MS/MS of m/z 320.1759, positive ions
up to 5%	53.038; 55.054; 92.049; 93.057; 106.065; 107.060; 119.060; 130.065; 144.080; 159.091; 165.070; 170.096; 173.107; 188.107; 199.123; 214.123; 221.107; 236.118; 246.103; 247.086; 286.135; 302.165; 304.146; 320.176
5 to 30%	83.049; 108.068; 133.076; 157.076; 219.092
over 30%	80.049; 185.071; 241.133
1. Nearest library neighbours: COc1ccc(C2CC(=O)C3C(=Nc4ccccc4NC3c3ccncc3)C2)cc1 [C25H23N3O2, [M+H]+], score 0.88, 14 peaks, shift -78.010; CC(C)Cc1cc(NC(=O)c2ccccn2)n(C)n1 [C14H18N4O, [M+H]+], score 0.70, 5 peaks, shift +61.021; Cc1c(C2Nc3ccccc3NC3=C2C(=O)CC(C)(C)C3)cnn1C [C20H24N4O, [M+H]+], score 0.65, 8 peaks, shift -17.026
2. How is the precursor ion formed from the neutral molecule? [M+H]+
3. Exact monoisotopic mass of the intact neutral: 319.1685
4. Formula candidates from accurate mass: C20H21N3O (+0.5 ppm), C12H25N5O3S (+2.5 ppm), C8H24F2N7O2P (-3.4 ppm), C18H26NO2P (-4.7 ppm); 11 CHNOPSFCl formulas within 5 ppm
5. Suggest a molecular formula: C20H21N3O
6. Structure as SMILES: CC1(C)CC(=O)C2=C(C1)Nc1ccccc1NC2c1ccccn1
7. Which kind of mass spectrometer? Orbitrap ID-X
8. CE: NCE 60%
